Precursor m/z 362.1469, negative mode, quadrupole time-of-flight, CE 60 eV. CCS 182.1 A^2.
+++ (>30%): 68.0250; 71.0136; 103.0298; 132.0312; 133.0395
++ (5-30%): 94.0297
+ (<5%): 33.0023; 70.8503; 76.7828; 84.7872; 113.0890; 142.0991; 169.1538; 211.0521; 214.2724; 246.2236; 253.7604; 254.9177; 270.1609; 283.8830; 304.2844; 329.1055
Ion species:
[M+HCOO]-
Which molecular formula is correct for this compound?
C15H19N5O3
Q: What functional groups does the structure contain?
amide; alcohol; pyridine; pyrrolidine
Structure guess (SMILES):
CCOc1ncccc1C(=O)N1CCC(O)(Cn2ccnn2)C1
Exam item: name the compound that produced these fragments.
1-(2-ethoxypyridine-3-carbonyl)-3-[(1H-1,2,3-triazol-1-yl)methyl]pyrrolidin-3-ol
